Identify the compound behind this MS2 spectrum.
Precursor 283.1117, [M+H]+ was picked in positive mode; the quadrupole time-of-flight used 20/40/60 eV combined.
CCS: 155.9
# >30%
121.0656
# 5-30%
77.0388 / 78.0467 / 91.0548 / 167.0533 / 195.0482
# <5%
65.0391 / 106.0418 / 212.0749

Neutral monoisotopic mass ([M+H]+): 283.1117 - 1.0073 = 282.1044 Da
Formula: C13H18N2O3S, +2.2 ppm, RDBE 6 (one of 30 candidates at 10 ppm).
Taking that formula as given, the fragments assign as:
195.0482 C10H11O2S+, loss of C3H8N2O
167.0533 C9H11OS+, loss of C4H8N2O2
121.0656 C8H9O+, loss of C5H10N2O2S
106.0418 C7H6O+, loss of C6H13N2O2S
91.0548 C7H7+, loss of C6H12N2O3S; benzyl/tropylium
78.0467 C6H6+, loss of C7H13N2O3S
77.0388 C6H5+, loss of C7H14N2O3S; phenyl
Structural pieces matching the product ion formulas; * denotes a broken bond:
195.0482 *C(=O)CSCc1cccc(OC)c1
167.0533 *CSCc1cccc(OC)c1
121.0656 *Cc1cccc(OC)c1
106.0418 *c1cccc(OC)c1
Assigned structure N(CC)C(=O)NC(=O)CSCc1cccc(OC)c1; molecular formula C13H18N2O3S.
